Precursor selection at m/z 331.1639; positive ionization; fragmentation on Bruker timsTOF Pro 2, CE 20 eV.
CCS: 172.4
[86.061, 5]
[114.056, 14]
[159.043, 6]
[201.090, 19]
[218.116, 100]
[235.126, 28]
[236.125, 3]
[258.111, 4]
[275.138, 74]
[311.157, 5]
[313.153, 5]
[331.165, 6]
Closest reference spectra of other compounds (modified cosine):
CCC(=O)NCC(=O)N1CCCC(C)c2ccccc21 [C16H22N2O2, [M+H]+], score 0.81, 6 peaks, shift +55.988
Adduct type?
[M+H]+
Which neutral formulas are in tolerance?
C17H25F2O2P (+1.8 ppm), C16H21F3N2O2 (+3.4 ppm), C16H24F2N2OS (-3.4 ppm), C12H28FN2O3PS (+7.3 ppm); 44 CHNOPSFCl formulas within 10 ppm
Molecular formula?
C16H21F3N2O2
Annotate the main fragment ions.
313.153 C16H20F3N2O+; 275.138 C13H18F3N2O+; 218.116 C11H15F3N+; 201.090 C11H12F3+; 114.056 C5H8NO2+
Neutral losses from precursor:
H2O (water) to 313.153
Structure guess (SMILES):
CCC(=O)NCC(=O)NCC(C)(C)c1cccc(C(F)(F)F)c1
